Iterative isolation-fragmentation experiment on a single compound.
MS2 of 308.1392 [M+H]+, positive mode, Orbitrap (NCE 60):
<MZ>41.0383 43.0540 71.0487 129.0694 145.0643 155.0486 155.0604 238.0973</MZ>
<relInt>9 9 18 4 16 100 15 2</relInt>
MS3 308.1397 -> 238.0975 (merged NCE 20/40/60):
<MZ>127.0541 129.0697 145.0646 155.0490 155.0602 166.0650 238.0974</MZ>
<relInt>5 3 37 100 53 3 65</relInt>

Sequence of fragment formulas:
C18H18N3O2+ -(C4H6O)-> C14H12N3O+
What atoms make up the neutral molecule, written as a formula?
C18H17N3O2
Canonical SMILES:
O=C(Nc1cnn(C2CCOC2)c1)c1cccc2ccccc12
